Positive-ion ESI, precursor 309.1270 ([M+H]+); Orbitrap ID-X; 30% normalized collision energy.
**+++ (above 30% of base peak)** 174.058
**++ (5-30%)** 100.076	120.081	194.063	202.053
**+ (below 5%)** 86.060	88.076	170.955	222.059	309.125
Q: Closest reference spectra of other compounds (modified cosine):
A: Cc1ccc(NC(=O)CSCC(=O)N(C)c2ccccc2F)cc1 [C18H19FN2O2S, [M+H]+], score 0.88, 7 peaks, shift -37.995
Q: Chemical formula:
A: C15H20N2O3S
Q: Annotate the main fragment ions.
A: 202.053 C8H12NO3S+, 194.063 C10H12NOS+, 174.058 C7H12NO2S+, 120.081 C8H10N+, 100.076 C5H10NO+
Q: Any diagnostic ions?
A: 100.076 = methylene-morpholinium
Q: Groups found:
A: amide, thioether, benzene ring, morpholine
Q: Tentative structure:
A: Cc1ccc(NC(=O)CSCC(=O)N2CCOCC2)cc1
